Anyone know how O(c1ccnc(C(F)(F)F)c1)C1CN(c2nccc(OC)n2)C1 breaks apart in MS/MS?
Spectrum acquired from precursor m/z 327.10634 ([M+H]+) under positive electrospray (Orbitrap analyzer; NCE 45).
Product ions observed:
mzs = [82.02862,109.03953,126.06610,138.06609,150.06617,164.08187,182.04127,327.10648]
intensities = [11,44,9,100,17,35,15,19]
ann = ["","C5H5N2O+","C5H8N3O+","C6H8N3O+","C7H8N3O+","C8H10N3O+","C9H6F2NO+","C14H14F3N4O2+"]
